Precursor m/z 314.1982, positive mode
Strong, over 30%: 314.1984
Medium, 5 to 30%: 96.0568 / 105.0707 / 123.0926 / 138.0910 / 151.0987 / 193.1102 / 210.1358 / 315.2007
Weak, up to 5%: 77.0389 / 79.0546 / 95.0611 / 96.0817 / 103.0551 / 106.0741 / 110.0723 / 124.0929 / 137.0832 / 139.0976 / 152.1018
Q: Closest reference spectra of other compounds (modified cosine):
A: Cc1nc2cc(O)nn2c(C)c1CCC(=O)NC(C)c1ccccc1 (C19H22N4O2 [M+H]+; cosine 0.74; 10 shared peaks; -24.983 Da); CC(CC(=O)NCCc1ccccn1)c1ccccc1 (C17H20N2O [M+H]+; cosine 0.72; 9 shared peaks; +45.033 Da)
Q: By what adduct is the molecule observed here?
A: [M+H]+
Q: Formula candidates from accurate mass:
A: C14H24FN5O2 (-1.5 ppm), C17H23N5O (+2.1 ppm), C13H28FNO6 (+2.7 ppm), C13H29ClFN3O2 (-7.4 ppm), C14H27N5OS (-8.6 ppm); 17 CHNOPSFCl formulas within 10 ppm
Q: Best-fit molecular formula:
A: C17H23N5O
Q: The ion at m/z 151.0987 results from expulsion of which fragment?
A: C10H13NO
Q: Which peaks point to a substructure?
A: 77.0389 = phenyl
Q: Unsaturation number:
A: 9
Q: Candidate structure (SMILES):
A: Cc1nnc2n1CCN(CCC(=O)NC(C)c1ccccc1)C2
Q: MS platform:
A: Bruker timsTOF Pro 2
Q: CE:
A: stepped 20/40/60 eV
Q: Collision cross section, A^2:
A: 166.8
